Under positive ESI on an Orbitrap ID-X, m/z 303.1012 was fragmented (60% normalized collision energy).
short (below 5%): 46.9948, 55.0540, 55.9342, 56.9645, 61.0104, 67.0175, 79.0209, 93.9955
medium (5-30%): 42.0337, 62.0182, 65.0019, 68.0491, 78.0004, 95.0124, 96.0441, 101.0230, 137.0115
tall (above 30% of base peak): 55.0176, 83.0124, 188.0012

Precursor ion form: [M+H]+. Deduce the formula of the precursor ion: C12H19N2O5S+. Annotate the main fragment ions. 188.0012 C6H6NO4S+; 96.0441 C5H6NO+; 83.0124 C4H3O2+; 68.0491 C4H6N+; 55.0176 C3H3O+. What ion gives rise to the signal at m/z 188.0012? C6H6NO4S+. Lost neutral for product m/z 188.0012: C6H13NO. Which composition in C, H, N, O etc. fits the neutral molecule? C12H18N2O5S. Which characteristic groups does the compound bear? amide; sulfonamide; morpholine; furan. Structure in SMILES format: CCC1COCCN1C(=O)c1coc(S(=O)(=O)NC)c1.
